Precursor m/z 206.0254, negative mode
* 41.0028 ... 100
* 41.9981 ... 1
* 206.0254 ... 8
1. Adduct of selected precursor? [M-H]-
2. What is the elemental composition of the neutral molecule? C10H6FNO3
3. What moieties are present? carboxylic acid, benzene ring, aryl fluoride
4. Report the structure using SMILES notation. O=C(O)c1cc(-c2cccc(F)c2)no1
5. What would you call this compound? 3-(3-fluorophenyl)isoxazole-5-carboxylic acid
6. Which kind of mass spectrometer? Orbitrap ID-X
7. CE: NCE 15%
